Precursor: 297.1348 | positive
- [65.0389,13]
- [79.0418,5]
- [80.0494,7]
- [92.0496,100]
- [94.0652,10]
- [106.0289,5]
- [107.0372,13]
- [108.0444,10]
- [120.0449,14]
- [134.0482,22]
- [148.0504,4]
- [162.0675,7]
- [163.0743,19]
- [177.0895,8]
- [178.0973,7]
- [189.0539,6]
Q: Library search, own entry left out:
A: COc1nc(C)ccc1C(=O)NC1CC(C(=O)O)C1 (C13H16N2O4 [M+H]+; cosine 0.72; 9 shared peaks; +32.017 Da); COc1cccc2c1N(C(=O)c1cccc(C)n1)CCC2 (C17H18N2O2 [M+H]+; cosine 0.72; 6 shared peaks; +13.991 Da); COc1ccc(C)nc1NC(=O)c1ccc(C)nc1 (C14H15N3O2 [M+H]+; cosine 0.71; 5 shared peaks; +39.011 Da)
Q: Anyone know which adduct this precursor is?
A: [M+H]+
Q: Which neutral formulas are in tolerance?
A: C16H16N4O2 (+0.7 ppm), C9H16N10S (-1.6 ppm), C16H24OS2 (+2.2 ppm), C9H13FN10O (+5.9 ppm); 30 CHNOPSFCl formulas within 10 ppm
Q: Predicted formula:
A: C16H16N4O2
Q: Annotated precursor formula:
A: C16H17N4O2+
Q: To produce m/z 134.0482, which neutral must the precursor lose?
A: C9H11N2O
Q: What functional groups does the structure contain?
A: amide, benzene ring, pyridine
Q: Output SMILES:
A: c1cc(NC(=O)c2cccnc2C)cc2nc(N(C)C)oc12
Q: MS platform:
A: Bruker timsTOF Pro 2
Q: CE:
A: 60 eV
Q: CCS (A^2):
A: 176.4
